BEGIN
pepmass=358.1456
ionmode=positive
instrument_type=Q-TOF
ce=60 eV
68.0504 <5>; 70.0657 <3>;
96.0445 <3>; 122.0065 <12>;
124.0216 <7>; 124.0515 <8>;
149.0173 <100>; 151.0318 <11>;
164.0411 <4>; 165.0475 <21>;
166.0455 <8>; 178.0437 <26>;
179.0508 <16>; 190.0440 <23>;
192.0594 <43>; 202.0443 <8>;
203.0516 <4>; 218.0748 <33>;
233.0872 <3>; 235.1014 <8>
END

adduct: [M+H]+
formula: C16H19N7OS
smiles: Cc1cc2c(N3CCN(C(=O)Cc4cnnn4C)CC3)ncnc2s1
